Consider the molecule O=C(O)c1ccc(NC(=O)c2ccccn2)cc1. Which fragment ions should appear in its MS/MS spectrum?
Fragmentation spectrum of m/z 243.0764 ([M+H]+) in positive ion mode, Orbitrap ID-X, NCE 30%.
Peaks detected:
mz,intensity,formula
78.0336,3,C5H4N+
96.0440,100,
120.0440,91,C7H6NO+
124.0389,55,
225.0658,45,C13H9N2O2+
